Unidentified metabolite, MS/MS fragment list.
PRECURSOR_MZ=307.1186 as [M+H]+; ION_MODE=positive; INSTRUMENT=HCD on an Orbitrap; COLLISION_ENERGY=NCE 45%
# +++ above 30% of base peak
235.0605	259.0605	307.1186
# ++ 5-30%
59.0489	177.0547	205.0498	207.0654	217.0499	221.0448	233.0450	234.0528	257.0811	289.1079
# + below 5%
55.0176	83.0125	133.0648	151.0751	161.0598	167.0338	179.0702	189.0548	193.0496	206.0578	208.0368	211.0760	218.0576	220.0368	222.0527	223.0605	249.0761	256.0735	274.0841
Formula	C16H18O6
Smiles	COc1c2c(cc3oc(CO)cc(=O)c13)OC(C(C)(C)O)C2
Name	Cimifugin
